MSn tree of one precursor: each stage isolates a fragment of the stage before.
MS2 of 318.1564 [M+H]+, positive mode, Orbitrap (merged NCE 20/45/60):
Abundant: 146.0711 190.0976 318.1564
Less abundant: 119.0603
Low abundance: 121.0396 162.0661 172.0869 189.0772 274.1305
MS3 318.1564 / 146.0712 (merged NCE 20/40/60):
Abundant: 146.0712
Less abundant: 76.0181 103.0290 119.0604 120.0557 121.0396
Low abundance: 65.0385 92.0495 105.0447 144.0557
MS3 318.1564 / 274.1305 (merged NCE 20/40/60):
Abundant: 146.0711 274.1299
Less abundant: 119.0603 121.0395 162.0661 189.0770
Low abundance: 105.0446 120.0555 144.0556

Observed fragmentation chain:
C15H20N5O3+, minus C2H4O gives C13H16N5O2+
1. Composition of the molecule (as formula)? C15H19N5O3
2. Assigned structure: CC(C)NC(=O)c1nc(-c2ccnc(N3CCOCC3)c2)no1
3. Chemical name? 3-[2-(MORPHOLIN-4-YL)PYRIDIN-4-YL]-N-(PROPAN-2-YL)-1,2,4-OXADIAZOLE-5-CARBOXAMIDE
